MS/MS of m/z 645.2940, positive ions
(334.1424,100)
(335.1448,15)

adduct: [2M+Na]+
neutral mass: 311.1521
formula: C19H21NO3
fragments: 334.1424 C19H21NNaO3+
instrument: Bruker timsTOF Pro 2
collision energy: 20/40/60 eV combined
ccs: 264.1
